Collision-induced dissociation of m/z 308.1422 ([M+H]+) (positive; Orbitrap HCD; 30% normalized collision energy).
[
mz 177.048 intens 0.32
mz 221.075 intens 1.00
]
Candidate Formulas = C13H23FNO4P (+0.2 ppm), C15H21N3O2S (-1.7 ppm), C17H22ClNO2 (+3.3 ppm); 15 CHNOPSFCl formulas within 5 ppm
Formula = C15H21N3O2S
Groups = amide; aniline nitrogen; benzene ring; morpholine
Smiles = CCCC(=O)NC(=S)Nc1ccccc1N1CCOCC1
